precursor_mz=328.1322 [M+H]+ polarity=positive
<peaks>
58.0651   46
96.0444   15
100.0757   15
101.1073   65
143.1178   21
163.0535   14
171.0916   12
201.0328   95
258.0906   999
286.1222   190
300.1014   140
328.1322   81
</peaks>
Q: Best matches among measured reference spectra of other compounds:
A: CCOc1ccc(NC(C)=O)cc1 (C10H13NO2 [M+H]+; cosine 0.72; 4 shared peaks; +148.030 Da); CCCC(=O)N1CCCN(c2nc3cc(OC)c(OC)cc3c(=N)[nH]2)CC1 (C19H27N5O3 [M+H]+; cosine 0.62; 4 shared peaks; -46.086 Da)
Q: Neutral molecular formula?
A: C14H21N3O4S
Q: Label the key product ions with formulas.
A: 300.1014 C12H18N3O4S+, 286.1222 C12H20N3O3S+, 258.0906 C10H16N3O3S+
Q: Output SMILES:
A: CCOc1ccncc1S(=O)(=O)N1CCCN(C(C)=O)CC1
Q: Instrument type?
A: Orbitrap ID-X
Q: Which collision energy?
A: 30% (normalized)
